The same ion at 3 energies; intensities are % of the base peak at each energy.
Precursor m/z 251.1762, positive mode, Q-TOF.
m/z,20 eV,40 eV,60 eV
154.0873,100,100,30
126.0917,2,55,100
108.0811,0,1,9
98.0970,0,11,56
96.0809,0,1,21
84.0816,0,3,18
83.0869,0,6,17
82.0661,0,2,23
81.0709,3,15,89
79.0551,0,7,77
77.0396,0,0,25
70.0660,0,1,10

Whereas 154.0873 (C8H12NO2+) is the most intense fragment under gentle conditions, 126.0917 (C7H12NO+) prevails under harsh ones.
ADDUCT: [M+H]+
FRAGMENTS: 154.0873 C8H12NO2+; 126.0917 C7H12NO+; 98.0970 C6H12N+; 96.0809 C6H10N+; 84.0816 C5H10N+; 83.0869 C6H11+; 82.0661 C5H8N+; 81.0709 C6H9+
FORMULA: C14H22N2O2
SMILES: O=C(CC1CCCCNC1=O)NC1C=CCCC1
